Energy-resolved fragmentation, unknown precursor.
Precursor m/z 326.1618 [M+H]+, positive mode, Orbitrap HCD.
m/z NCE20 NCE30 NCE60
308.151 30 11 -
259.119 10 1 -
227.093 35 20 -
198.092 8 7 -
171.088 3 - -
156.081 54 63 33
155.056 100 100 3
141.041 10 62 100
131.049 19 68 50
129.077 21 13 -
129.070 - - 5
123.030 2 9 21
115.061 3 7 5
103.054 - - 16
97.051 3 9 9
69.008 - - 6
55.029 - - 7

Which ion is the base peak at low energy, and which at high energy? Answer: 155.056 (C5H7N4O2+) and 141.041 (C4H5N4O2+), respectively.
- Peak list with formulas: 308.151 C17H18N5O+, 259.119 C13H15N4O2+, 227.093 C12H11N4O+, 156.081 C11H10N+, 155.056 C5H7N4O2+, 141.041 C4H5N4O2+, 131.049 C9H7O+, 129.077 C4H9N4O+
- Formula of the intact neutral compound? C17H19N5O2
- What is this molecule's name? N-(3-(methoxymethyl)-1H-1,2,4-triazol-5-yl)-3-phenyl-3-(1H-pyrrol-1-yl)propanamide
- Propose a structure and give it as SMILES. COCc1nc(NC(=O)CC(c2ccccc2)n2cccc2)n[nH]1
